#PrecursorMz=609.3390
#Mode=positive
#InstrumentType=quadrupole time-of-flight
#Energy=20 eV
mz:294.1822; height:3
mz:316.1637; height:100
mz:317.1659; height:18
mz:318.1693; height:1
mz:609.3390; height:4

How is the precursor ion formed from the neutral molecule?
[2M+Na]+
Elemental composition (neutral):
C15H23N3O3
Identify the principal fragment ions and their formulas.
316.1637 C15H23N3NaO3+
Hydrogen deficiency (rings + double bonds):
6
